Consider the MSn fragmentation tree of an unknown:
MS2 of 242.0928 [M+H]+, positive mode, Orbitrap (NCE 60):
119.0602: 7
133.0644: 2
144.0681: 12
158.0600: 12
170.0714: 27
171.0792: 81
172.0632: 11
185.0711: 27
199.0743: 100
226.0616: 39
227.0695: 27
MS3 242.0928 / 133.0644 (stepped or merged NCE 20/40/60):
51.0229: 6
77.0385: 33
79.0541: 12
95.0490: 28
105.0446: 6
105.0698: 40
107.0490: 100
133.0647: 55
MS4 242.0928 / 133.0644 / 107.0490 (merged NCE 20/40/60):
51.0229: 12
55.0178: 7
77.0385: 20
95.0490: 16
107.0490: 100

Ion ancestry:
C13H12N3O2+, minus C4H3N3O gives C9H9O+, minus C2H2 gives C7H7O+
{"formula": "C13H11N3O2", "class": "Indoles and derivatives / Indolines", "smiles": "COc1ccc2c(c1)C(=Cc1cnc[nH]1)C(=O)N2"}
